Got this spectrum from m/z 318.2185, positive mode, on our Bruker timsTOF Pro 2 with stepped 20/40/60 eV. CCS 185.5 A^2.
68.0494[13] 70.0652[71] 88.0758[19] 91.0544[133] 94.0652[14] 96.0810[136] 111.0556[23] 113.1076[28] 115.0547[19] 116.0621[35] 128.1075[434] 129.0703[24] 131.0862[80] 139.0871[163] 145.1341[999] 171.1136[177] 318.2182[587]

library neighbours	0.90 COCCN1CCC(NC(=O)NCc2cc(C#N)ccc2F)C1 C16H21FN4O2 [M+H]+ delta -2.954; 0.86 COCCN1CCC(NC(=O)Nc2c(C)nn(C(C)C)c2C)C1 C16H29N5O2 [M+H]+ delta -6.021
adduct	[M+H]+
formula	C18H27N3O2
smiles	COCCN1CCC(NC(=O)NC2CC(c3ccccc3)C2)C1
